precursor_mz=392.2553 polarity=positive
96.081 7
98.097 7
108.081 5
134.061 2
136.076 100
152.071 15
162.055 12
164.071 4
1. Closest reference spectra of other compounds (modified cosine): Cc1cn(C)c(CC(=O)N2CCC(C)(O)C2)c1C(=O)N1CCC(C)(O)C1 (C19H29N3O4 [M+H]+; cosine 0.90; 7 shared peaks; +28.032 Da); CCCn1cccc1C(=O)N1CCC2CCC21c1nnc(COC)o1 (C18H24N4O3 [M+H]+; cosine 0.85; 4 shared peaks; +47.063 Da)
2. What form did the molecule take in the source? [M+H]+
3. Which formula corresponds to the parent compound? C21H33N3O4
4. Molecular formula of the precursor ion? C21H34N3O4+
5. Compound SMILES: C(C(=O)N1CCCC(C)(O)C1)c1c(C(=O)N2CCCC(C)(O)C2)c(C)cn1C
6. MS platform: Bruker timsTOF Pro 2
7. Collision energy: 60 eV
8. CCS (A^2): 197.3
